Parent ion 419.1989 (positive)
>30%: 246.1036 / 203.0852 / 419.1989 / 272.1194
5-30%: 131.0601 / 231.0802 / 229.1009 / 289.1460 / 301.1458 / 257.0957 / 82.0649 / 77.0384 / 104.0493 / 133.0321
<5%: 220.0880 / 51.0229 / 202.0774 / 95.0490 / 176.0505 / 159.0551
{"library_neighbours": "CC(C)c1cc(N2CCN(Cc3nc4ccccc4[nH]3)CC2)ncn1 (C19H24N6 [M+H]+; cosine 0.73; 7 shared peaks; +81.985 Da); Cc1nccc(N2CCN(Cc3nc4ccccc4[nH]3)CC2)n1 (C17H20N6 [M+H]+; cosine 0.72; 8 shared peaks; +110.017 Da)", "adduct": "[M+H]+", "candidate_formulas": "C23H23FN6O (-0.3 ppm), C16H33Cl2FN4O3 (+0.6 ppm), C14H34N4O6S2 (-0.8 ppm), C21H33F2O2PS (+2.2 ppm), C16H29F3N2O7 (-2.5 ppm); 66 CHNOPSFCl formulas within 5 ppm", "formula": "C23H23FN6O", "diagnostic_ions": "77.0384 = phenyl", "rdbe": "15", "smiles": "COc1ccc(-c2ncnc(N3CCN(Cc4nc5ccccc5[nH]4)CC3)c2F)cc1", "instrument": "Orbitrap ID-X, MSn scans merged into one pseudo-MS2", "collision_energy": "NCE 20/40/45/60 merged"}
